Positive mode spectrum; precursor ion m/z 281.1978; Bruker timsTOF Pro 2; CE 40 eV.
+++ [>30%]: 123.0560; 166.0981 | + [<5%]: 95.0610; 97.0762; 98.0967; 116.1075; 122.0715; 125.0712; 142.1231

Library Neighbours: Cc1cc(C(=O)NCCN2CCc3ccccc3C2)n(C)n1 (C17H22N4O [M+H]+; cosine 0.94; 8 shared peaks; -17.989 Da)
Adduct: [M+H]+
Formula: C14H24N4O2
Precursor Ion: C14H25N4O2+
Smiles: Cc1cc(C(=O)NCCN2CC(C)OC(C)C2)n(C)n1
